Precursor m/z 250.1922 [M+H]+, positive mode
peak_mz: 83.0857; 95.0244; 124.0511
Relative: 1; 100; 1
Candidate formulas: C11H24FN3O2 (-1.3 ppm), C14H23N3O (+3.3 ppm), C12H28NO2P (-3.4 ppm), C13H28ClNO (-4.1 ppm), C7H20FN9 (+9.4 ppm). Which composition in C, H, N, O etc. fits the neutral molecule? C14H23N3O. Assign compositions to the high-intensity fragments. 95.0244 C4H3N2O+. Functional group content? amide, pyrazole. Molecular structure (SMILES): CC1CCC(C(C)C)N(C(=O)c2cc[nH]n2)CC1. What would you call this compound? 5-methyl-2-(propan-2-yl)-1-(1H-pyrazole-3-carbonyl)azepane. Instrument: Bruker timsTOF Pro 2. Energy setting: 40 eV. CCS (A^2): 156.0.
